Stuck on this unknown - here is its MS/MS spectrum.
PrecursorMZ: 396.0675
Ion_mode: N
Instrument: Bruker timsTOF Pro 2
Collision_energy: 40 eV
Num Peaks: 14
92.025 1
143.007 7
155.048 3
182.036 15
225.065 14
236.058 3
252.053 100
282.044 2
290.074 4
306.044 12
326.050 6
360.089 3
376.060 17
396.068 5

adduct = [M-H]-
formula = C19H13ClFN5O2
smiles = n1cc2c(=O)[nH]cnc2n1-c1ccc(NC(=O)Cc2c(F)cccc2Cl)cc1
